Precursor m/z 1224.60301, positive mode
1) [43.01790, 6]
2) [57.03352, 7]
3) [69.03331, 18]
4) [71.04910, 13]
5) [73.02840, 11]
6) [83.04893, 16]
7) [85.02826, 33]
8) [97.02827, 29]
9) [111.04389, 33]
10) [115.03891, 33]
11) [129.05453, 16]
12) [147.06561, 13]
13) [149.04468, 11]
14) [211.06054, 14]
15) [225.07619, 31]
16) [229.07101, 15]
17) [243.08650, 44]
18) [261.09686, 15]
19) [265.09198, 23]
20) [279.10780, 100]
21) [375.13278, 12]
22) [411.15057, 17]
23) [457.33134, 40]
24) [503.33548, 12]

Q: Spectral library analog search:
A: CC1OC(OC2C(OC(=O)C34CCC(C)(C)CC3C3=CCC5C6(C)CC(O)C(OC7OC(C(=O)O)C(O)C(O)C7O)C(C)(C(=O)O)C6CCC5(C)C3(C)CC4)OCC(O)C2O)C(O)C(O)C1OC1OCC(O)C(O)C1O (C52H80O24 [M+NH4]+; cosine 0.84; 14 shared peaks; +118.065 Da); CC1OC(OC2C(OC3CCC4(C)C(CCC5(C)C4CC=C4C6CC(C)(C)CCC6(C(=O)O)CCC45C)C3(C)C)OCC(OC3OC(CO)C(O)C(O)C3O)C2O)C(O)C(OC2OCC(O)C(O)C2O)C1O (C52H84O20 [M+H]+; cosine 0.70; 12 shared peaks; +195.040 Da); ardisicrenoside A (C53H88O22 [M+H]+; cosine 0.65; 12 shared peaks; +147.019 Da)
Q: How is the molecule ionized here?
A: [M+NH4]+
Q: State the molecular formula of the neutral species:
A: C57H90O27
Q: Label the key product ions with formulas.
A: 279.10780 C11H19O8+, 243.08650 C11H15O6+, 85.02826 C4H5O2+
Q: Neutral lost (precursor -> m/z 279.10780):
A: C46H75NO19
Q: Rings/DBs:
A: 13
Q: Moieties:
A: carboxylic acid; ester; alcohol; glycoside
Q: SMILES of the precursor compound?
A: CC1OC(OC2C(OC(=O)C34CCC(C)(C)CC3C3=CCC5C6(C)CC(O)C(OC7OC(CO)C(O)C(O)C7OC7OCC(O)C(O)C7O)C(C)(C(=O)O)C6CCC5(C)C3(C)CC4)OCC(O)C2O)C(O)C(O)C1OC1OCC(O)C(O)C1O
Q: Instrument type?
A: Orbitrap ID-X, MSn scans merged into one pseudo-MS2
Q: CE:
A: stepped or merged NCE 15/20/40/60
